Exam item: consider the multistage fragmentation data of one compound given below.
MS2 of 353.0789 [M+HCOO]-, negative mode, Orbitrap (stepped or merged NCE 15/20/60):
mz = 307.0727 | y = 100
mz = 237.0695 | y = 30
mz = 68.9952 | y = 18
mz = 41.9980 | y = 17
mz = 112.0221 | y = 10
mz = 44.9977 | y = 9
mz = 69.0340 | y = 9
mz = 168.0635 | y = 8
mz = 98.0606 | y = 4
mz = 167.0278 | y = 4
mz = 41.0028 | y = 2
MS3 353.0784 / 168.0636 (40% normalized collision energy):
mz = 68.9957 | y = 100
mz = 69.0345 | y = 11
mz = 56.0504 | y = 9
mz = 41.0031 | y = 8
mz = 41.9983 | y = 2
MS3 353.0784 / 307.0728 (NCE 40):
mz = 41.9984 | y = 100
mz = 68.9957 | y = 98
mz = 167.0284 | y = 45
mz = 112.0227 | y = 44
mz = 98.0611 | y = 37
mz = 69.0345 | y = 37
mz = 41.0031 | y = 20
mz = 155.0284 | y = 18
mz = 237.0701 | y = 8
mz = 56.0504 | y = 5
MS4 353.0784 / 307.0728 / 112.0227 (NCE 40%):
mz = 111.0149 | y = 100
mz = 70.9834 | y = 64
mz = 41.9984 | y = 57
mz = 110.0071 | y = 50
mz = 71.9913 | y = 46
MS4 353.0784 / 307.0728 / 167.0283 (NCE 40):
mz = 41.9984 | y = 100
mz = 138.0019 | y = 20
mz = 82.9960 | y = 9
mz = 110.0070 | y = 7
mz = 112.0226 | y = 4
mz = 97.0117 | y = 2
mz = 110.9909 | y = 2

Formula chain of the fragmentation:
C13H16F3N2O4S-, minus C7H7NO3S gives C6H9F3NO-
C13H16F3N2O4S-, minus CH2O2 gives C12H14F3N2O2S-, minus C7H8F3NO2 gives C5H6NS-
C13H16F3N2O4S-, minus CH2O2 gives C12H14F3N2O2S-, minus C5H7F3O gives C7H7N2OS-
Give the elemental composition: C12H15F3N2O2S
SMILES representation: Cc1cscc1NC(=O)N1CCC(O)(C(F)(F)F)CC1
